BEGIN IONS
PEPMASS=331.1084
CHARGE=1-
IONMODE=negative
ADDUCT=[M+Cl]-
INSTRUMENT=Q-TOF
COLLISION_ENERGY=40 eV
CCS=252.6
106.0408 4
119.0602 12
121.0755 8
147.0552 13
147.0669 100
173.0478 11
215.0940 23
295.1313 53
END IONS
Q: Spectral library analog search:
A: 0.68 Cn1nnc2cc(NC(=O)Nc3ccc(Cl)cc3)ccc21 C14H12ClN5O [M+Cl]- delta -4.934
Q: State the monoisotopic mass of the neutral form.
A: 296.1386
Q: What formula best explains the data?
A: C15H16N6O
Q: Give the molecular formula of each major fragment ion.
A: 147.0669 C7H7N4-; 147.0552 C8H7N2O-; 121.0755 C7H9N2-; 119.0602 C7H7N2-; 106.0408 C5H4N3-
Q: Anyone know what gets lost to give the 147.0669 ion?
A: C8H9ClN2O
Q: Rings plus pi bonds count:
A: 11
Q: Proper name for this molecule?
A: N-{3-methyl-1H-pyrazolo[3,4-b]pyridin-5-yl}-5H,6H,7H,8H-imidazo[1,5-a]pyridine-7-carboxamide
Q: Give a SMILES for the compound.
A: Cc1[nH]nc2ncc(NC(=O)C3CCn4cncc4C3)cc12
